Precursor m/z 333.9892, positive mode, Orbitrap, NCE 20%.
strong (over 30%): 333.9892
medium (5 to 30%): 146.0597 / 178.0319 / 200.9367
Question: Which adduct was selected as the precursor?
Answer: [M+H]+
Question: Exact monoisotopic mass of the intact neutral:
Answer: 332.9823
Question: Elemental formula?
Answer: C15H12BrNOS
Question: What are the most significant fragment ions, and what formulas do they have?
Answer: 200.9367 C7H6BrS+; 178.0319 C9H8NOS+; 146.0597 C9H8NO+
Question: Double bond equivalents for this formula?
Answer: 10
Question: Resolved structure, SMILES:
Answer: Brc1ccc(SCCc2nc3ccccc3o2)cc1
